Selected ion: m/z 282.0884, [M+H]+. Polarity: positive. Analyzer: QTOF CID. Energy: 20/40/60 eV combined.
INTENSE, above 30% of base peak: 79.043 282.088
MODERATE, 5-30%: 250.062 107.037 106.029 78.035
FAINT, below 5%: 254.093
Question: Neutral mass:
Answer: 281.0800
Question: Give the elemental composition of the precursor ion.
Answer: C15H12N3O3+
Question: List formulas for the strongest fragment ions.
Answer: 250.062 C14H8N3O2+; 79.043 C5H5N+; 78.035 C5H4N+
Question: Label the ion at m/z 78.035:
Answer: C5H4N+
Question: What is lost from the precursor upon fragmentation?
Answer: CH4O (methanol) to 250.062
Question: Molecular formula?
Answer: C15H11N3O3
Question: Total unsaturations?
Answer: 12
Question: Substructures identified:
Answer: ester, methoxy, benzene ring, pyridine
Question: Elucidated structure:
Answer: c1ccc(C(=O)OC)cc1-c1noc(-c2ccncc2)n1
